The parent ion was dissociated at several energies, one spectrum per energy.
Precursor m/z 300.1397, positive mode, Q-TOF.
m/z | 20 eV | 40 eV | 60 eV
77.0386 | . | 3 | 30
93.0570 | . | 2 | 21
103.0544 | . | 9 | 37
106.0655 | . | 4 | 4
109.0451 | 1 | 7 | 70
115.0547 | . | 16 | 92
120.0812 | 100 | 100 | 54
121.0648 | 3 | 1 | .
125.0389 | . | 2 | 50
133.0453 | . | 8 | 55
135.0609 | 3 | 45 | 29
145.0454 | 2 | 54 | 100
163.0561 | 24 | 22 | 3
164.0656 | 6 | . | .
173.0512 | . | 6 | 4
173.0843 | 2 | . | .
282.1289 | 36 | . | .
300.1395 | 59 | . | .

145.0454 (C10H6F+) becomes the base peak at high energy, while 120.0812 (C8H10N+) holds that role at low energy.
Q: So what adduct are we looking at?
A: [M+H]+
Q: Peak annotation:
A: 282.1289 C18H17FNO+; 163.0561 C10H8FO+; 145.0454 C10H6F+; 135.0609 C9H8F+; 133.0453 C9H6F+; 125.0389 C10H5+; 120.0812 C8H10N+; 115.0547 C9H7+
Q: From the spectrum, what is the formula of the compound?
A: C18H18FNO2
Q: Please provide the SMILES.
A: C(O)Cc1ccc(NC(=O)C2CC2c2cccc(F)c2)cc1
